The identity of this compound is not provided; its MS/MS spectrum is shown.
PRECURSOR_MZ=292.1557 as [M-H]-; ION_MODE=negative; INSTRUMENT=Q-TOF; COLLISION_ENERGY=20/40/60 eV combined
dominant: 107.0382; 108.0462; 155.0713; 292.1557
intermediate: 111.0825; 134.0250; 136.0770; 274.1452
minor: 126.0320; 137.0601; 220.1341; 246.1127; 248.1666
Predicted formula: C16H23NO4. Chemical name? 3-[(2-ethoxyphenyl)carbamoyl]-2,2-diethylpropanoic acid. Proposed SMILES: CCOc1ccccc1NC(=O)CC(CC)(CC)C(=O)O.
